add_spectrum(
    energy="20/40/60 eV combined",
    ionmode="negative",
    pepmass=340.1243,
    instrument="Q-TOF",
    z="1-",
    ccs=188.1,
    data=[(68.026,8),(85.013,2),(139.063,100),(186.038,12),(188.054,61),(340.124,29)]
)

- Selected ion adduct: [M-H]-
- Formula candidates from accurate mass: C11H18F3N5O4 (+1.4 ppm), C17H19N5OS (+1.6 ppm), C9H23N7O3S2 (+3.5 ppm), C18H20N3O2P (+6.6 ppm), C9H17F6N5O2 (+8.6 ppm); 54 CHNOPSFCl formulas within 10 ppm
- Provide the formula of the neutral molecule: C17H19N5OS
- Assign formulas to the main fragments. 188.054 C11H10NS-; 186.038 C11H8NS-; 139.063 C5H7N4O-; 68.026 C2H2N3-
- Which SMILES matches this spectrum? C(C)(C(=O)NCCc1nc(-c2ccccc2)c(C)s1)n1cncn1
